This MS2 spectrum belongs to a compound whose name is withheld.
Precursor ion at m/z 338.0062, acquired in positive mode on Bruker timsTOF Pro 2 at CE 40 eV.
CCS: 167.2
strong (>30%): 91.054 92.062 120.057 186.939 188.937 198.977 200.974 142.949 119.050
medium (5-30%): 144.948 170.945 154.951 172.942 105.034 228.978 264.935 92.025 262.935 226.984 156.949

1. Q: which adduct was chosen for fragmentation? [M+H]+
2. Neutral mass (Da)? 336.9983
3. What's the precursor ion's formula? C11H17BrNO4S+
4. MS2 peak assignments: 170.945 C6H4BrO+, 154.951 C6H4Br+, 142.949 C5H4Br+, 120.057 C8H8O+, 119.050 C8H7O+, 92.062 C7H8+, 91.054 C7H7+
5. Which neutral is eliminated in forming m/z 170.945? C5H13NO3S
6. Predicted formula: C11H16BrNO4S
7. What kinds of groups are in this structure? alcohol, sulfonamide, benzene ring, aryl bromide
8. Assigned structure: CCOc1cc(S(=O)(=O)NCCCO)ccc1Br
